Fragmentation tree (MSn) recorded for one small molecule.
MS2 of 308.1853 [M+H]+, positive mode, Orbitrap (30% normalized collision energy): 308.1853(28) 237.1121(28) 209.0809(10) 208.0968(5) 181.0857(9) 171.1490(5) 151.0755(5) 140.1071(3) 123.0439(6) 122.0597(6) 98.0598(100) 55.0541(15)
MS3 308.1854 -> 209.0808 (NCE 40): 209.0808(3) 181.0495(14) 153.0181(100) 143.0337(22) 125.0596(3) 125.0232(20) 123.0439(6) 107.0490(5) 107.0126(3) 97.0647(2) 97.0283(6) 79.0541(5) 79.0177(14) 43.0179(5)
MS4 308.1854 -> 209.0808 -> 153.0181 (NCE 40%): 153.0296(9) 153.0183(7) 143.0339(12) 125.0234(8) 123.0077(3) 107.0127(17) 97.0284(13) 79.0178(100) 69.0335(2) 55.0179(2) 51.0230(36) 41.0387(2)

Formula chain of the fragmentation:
C17H26NO4+ -(C6H13N)-> C11H13O4+ -(C4H8)-> C7H5O4+
Formula: C17H25NO4
Smiles: CCOc1cc(C(=O)N2CCCC2)cc(OCC)c1OCC
Name: 1-(3,4,5-triethoxybenzoyl)pyrrolidine
